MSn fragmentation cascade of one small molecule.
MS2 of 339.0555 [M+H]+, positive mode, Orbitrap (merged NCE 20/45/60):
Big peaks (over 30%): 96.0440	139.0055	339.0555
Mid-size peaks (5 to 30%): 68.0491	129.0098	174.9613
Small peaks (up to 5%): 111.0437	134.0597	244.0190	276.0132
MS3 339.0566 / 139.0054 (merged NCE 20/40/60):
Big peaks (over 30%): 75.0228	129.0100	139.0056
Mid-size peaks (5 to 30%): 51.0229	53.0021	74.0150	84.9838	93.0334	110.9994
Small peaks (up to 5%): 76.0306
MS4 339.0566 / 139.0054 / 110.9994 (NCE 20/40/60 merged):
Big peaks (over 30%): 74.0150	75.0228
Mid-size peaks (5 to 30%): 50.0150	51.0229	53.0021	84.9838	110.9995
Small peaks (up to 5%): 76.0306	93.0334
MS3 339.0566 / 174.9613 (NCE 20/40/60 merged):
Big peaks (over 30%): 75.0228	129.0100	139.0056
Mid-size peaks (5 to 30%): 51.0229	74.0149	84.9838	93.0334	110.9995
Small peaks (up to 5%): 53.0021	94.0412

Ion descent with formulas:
C15H16ClN2O3S+, minus C9H12N2O gives C6H4ClO2S+
formula	C15H15ClN2O3S
smiles	O=S(=O)(c1ccccc1Cl)N1CC(COc2cccnc2)C1
